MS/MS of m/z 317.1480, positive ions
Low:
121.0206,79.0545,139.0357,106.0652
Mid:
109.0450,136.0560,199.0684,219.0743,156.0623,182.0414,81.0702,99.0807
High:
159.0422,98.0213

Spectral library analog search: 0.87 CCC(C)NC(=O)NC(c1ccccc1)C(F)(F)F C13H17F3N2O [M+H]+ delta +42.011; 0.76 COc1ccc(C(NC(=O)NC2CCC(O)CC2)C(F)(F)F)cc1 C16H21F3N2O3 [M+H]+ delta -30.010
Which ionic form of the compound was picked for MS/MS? [M+H]+
Assigned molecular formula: C15H19F3N2O2
Assign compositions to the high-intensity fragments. 159.0422 C8H6F3+; 136.0560 C8H7FN+; 98.0213 C2H3F3N+
Elucidated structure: C1(C)(NC(=O)NC(c2ccccc2)C(F)(F)F)CCOCC1
Which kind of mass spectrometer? Bruker timsTOF Pro 2
CE: 40 eV
